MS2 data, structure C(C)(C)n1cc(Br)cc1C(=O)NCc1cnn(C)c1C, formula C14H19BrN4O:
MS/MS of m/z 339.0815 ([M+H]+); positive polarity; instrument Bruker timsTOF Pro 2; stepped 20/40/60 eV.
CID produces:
Dominant (over 30%) at m/z 109.0765 [C6H9N2+] 339.0819 [C14H20BrN4O+].
Intermediate (5 to 30%) at m/z 97.0766 [C5H9N2+] 171.9396 [C5H3BrNO+] 213.9866 [C8H9BrNO+].
Minor (up to 5%) at m/z 143.9448 [C4H3BrN+] 152.0823 [C7H10N3O+].
